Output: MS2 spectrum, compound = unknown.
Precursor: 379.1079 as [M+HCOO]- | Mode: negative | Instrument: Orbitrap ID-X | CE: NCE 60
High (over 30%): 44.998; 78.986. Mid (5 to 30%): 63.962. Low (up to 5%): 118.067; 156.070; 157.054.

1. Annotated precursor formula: C16H19N4O5S-
2. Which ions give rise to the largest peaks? 78.986 CH3O2S-, 63.962 O2S-
3. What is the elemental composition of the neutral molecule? C15H18N4O3S
4. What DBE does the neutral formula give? 9
5. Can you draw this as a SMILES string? CS(=O)(=O)C1CCN(C(=O)Cn2cc(-c3ccccc3)nn2)C1
